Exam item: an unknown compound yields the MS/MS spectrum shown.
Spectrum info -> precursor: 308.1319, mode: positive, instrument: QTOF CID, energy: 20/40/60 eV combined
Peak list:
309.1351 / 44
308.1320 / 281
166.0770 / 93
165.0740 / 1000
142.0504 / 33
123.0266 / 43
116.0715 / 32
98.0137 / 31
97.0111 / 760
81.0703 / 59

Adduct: [M+H]+
Fragments: 165.0740 C10H13S+, 142.0504 C6H8NO3+, 123.0266 C7H7S+, 116.0715 C5H10NO2+, 97.0111 C5H5S+, 81.0703 C6H9+
Formula: C16H21NO3S
Rdbe: 7
Smiles: O=C(O)C1CCN(C(=O)C2(c3cccs3)CCCCC2)C1
